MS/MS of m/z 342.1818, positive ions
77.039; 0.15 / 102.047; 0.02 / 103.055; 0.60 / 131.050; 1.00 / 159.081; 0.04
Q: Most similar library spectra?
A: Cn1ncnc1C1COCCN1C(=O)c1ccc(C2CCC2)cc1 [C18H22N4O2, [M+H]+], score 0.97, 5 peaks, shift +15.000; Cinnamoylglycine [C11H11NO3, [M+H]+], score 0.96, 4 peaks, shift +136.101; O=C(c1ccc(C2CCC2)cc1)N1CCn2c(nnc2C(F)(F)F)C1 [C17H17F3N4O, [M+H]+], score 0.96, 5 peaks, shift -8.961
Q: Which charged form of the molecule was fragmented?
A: [M+H]+
Q: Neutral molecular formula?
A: C19H23N3O3
Q: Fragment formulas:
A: 131.050 C9H7O+, 103.055 C8H7+, 77.039 C6H5+
Q: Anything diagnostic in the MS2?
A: 77.039 = phenyl
Q: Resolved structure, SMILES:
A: c1(C2CCC2)ccc(C(=O)N2CCOC(C)C2c2nc(C)no2)cc1
Q: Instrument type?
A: Bruker timsTOF Pro 2
Q: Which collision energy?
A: 60 eV
Q: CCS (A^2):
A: 185.7
